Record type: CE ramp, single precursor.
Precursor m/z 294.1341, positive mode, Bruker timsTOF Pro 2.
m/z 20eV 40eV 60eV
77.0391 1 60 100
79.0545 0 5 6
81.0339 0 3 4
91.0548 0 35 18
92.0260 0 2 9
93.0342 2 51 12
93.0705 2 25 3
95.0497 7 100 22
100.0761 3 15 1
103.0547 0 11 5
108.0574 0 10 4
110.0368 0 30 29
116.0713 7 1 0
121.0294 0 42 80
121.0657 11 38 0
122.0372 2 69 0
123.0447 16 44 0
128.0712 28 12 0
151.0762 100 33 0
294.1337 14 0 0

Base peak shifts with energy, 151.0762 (C9H11O2+) first, then 77.0391 (C6H5+) at the top of the ramp.
Precursor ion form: [M+H]+. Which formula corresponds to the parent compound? C15H19NO5. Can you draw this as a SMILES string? C(C)Oc1ccccc1OCC(=O)N(CC(=O)O)C1CC1.
